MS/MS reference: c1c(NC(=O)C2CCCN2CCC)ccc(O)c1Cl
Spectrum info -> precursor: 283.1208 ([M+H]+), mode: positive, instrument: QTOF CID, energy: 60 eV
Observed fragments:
Big peaks (> 30 %): [112.113 [C7H14N+] 70.065 [C4H8N+]]
Mid-size peaks (5–30 %): [84.081 [C5H10N+] 68.050 [C4H6N+]]
CCS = 169.9
